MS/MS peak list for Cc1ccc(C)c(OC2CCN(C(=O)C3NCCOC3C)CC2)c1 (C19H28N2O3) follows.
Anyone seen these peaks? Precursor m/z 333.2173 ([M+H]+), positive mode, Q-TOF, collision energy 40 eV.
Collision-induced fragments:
idx,M/Z,int [%]
1,72.082,3
2,82.066,10
3,84.082,21
4,100.076,100
5,206.155,5
Collision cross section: 177.1
